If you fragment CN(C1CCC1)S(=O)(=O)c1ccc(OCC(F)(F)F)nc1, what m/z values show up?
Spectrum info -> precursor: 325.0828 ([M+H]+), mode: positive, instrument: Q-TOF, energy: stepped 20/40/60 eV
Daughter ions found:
```text
84.0818;26
95.0374;10
166.0482;8
177.0408;26
194.0432;12
242.0105;16
271.0367;11
325.0842;100
```
